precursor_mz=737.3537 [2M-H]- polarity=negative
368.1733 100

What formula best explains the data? C19H23N5O3. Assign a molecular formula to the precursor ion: C38H45N10O6-. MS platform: Bruker timsTOF Pro 2. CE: 40 eV. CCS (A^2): 267.3.
